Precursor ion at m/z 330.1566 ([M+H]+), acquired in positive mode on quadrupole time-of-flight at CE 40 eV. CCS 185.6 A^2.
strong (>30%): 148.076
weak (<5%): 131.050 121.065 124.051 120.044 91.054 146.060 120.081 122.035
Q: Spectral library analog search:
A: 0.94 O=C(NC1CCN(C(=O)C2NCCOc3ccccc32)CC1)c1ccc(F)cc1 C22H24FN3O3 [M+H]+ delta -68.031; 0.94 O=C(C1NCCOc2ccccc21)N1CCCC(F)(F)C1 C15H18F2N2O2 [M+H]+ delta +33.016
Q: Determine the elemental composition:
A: C16H19N5O3
Q: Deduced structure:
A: CNC(=O)Cn1cc(NC(=O)C2NCCOc3ccccc32)cn1
Q: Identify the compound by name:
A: N-{1-[(methylcarbamoyl)methyl]-1H-pyrazol-4-yl}-2,3,4,5-tetrahydro-1,4-benzoxazepine-5-carboxamide
